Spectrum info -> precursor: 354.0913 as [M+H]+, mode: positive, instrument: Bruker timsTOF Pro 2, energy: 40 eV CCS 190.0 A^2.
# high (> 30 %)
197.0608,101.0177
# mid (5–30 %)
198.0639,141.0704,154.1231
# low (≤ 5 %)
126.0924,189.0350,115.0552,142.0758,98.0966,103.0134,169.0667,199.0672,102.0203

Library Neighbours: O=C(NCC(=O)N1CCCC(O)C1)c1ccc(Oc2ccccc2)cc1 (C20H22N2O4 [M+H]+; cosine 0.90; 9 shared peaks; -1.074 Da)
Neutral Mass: 353.0834
Formula: C18H15N3O3S
Fragments: 197.0608 C13H9O2+, 141.0704 C11H9+, 101.0177 C3H5N2S+
Groups: amide, benzene ring, thiazole
Smiles: O=C(CNC(=O)c1ccc(Oc2ccccc2)cc1)Nc1nccs1
